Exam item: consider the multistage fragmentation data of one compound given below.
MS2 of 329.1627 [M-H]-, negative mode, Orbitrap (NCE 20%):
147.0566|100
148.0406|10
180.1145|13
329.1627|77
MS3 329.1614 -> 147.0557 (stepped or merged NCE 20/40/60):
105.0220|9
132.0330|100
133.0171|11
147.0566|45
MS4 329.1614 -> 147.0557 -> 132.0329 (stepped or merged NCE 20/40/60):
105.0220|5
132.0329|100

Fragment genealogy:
C17H21N4O3- -(C9H14N2O2)-> C8H7N2O- -(CH3)-> C7H4N2O-
1. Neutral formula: C17H22N4O3
2. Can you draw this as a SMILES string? COc1cccc(C=NNC(=O)CCc2c(C)n[nH]c2C)c1OC
